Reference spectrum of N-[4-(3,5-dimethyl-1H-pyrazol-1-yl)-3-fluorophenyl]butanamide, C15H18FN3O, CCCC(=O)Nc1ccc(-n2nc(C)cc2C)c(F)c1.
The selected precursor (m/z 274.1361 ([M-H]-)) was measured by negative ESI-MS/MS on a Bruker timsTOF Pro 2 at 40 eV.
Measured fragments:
143.061 (470), 158.072 (220), 169.065 (310), 184.088 (318, C11H10N3-), 189.071 (633), 196.052 (456, C11H6N3O-), 204.095 (999, C11H11FN3-), 216.058 (114, C11H7FN3O-)
